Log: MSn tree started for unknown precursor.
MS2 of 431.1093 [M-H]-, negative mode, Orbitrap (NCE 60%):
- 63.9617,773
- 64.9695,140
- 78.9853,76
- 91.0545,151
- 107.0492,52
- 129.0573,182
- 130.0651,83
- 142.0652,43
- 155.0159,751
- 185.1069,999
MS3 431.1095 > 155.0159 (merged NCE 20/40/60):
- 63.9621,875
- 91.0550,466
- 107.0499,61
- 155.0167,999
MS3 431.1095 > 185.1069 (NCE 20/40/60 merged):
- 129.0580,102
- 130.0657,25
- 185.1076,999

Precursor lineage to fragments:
C21H23N2O4S2- -(C9H10O4S2)-> C12H13N2-
{"formula": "C21H24N2O4S2", "smiles": "c1cccc2c(CCNC3CS(=O)(=O)CC3S(=O)(=O)c3ccc(C)cc3)c[nH]c12"}
